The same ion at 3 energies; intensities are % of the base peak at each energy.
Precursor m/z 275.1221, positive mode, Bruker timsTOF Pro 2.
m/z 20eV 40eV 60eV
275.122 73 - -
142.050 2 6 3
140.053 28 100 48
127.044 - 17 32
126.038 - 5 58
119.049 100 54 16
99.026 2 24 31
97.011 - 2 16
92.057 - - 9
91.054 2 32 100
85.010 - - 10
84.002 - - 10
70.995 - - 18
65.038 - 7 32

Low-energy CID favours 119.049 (C8H7O+), whereas high-energy CID favours 91.054 (C7H7+).
Q: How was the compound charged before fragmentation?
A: [M+H]+
Q: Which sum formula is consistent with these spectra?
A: C15H18N2OS
Q: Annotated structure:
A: N(CCc1sc(C)nc1C)C(=O)c1ccc(C)cc1
